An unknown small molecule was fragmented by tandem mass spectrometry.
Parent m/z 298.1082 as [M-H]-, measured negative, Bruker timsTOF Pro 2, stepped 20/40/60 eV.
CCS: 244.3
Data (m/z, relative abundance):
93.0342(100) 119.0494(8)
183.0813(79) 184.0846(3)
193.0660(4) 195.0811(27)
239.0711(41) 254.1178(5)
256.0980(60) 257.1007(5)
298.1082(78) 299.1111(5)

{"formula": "C17H17NO4", "groups": "carboxylic acid; amide; benzene ring", "smiles": "c1c(CC(NC(C)=O)C(=O)O)cccc1Oc1ccccc1"}
